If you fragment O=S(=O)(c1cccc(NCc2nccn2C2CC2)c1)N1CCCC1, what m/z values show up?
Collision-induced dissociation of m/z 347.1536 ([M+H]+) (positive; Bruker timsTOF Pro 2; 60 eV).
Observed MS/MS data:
over 30%: [93.045 [C5H5N2+],106.053 [C6H6N2+],119.061 [C7H7N2+],121.076 [C7H9N2+]]
5 to 30%: [78.034 [C5H4N+],80.050,81.045 [C4H5N2+],94.065 [C6H8N+]]
